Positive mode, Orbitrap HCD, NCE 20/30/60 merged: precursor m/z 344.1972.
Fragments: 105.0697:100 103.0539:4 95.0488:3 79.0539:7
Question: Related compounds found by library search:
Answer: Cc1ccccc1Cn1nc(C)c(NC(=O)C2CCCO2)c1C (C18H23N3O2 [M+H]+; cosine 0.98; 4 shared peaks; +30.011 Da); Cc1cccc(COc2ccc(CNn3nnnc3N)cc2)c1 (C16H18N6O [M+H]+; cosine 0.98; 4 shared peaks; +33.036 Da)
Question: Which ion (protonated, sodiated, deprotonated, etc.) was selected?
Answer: [M+H]+
Question: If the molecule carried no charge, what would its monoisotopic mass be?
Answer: 343.1896
Question: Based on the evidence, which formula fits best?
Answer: C19H25N3O3
Question: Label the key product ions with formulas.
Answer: 105.0697 C8H9+; 103.0539 C8H7+; 79.0539 C6H7+
Question: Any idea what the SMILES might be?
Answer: c1cc(C)ccc1CN1CC(C(=O)N2CCNC(=O)C2(C)C)CC1=O
